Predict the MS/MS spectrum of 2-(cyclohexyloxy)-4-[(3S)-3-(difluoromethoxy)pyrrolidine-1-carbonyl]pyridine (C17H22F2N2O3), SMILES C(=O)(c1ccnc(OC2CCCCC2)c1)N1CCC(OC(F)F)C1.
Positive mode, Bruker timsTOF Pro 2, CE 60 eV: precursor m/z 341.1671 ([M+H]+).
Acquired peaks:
- Minor [<5%]: 76.0186 [C5H2N+] 106.0290 [C6H4NO+] 124.0392 [C6H6NO2+] 163.0508 191.0819 [C10H11N2O2+]
- Moderate [5-30%]: 66.0340 [C4H4N+] 67.0181 [C4H3O+] 96.0447 [C5H6NO+] 116.0511 [C5H7FNO+] 151.0508
- Major [>30%]: 94.0292 [C5H4NO+] 122.0242 [C6H4NO2+]
